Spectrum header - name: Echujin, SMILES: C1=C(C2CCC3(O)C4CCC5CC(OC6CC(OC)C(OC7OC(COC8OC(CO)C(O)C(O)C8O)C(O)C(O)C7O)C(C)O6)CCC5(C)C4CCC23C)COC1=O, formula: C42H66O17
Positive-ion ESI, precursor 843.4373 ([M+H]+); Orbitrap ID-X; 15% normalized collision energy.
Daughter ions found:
95.0489:187[C6H7O+] 113.0595:999[C6H9O2+] 145.0497:136[C6H9O4+] 163.0607:108[C6H11O5+] 189.0756:129[C8H13O5+] 257.1023:131[C12H17O6+] 275.1131:119[C12H19O7+] 325.1134:360[C12H21O10+] 339.2333:94[C23H31O2+] 357.2433:334[C23H33O3+] 375.2540:648[C23H35O4+]
